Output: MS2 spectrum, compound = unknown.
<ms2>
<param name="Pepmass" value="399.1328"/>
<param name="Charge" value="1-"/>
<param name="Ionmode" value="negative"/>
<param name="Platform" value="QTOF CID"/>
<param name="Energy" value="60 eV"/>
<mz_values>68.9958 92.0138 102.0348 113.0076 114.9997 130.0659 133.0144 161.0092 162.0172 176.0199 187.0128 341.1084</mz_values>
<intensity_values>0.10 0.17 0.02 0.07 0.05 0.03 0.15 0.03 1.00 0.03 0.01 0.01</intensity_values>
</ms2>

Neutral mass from [M-H]-: 399.1328 + 1.0073 = 400.1401 Da.
formula_candidates=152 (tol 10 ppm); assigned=C22H19F3N2O2; error=+0.5 ppm; rdbe=13
Fragment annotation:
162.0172 C6H3F3NO-, loss of C16H15NO
133.0144 C5H2F3N-, loss of C17H16NO2
113.0076 C5HF2N-, loss of C17H17FNO2
92.0138 C5H2NO-, loss of C17H16F3NO
68.9958 CF3-, loss of C21H18N2O2
Fragment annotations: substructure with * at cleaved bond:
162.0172 *c1ccc(C(F)(F)F)[nH]c1=O
92.0138 *c1ccc(*)c(=O)[nH]1
68.9958 *C(F)(F)F
Assigned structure Cc1ccc(C(NC(=O)c2ccc(C(F)(F)F)[nH]c2=O)c2ccccc2)cc1C; molecular formula C22H19F3N2O2.
